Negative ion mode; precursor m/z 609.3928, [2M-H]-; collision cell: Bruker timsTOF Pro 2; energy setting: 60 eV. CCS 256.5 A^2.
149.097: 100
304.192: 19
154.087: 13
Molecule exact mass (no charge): 305.1991. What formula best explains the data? C18H27NO3. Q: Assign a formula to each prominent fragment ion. 304.192 C18H26NO3-, 154.087 C8H12NO2-, 149.097 C10H13O-. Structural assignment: Cc1cc(OCCN2CCCC(C(=O)O)C2)ccc1C(C)C.
